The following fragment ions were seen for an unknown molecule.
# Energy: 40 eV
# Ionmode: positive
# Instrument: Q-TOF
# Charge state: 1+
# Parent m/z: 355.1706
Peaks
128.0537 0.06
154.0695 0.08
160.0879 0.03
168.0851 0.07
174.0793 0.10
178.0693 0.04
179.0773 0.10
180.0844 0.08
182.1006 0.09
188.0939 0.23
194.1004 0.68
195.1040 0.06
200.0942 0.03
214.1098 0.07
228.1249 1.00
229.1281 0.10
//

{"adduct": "[M+H]+", "neutral_mass": "354.1627", "precursor_ion": "C18H23N6S+", "fragments": "228.1249 C12H14N5+; 194.1004 C11H16NS+; 188.0939 C9H10N5+; 182.1006 C10H16NS+; 180.0844 C10H14NS+; 179.0773 C10H13NS+; 168.0851 C9H14NS+; 154.0695 C8H12NS+", "formula": "C18H22N6S", "rdbe": "11", "groups": "aniline nitrogen, piperidine, pyrazole, thiazole", "smiles": "CC(C)c1csc(C2CCCN(c3cncc(-n4cccn4)n3)C2)n1"}
